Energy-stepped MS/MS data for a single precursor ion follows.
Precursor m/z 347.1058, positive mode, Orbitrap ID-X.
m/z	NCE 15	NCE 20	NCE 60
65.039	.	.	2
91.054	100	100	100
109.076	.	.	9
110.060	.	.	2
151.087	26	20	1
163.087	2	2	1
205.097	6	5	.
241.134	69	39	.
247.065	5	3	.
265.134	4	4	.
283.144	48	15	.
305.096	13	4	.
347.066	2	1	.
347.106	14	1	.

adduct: [M+H]+
fragments: 305.096 C15H17N2O3S+, 151.087 C8H11N2O+, 91.054 C7H7+
formula: C17H18N2O4S
smiles: CC(=O)Nc1cccc(NC(=O)CS(=O)(=O)Cc2ccccc2)c1
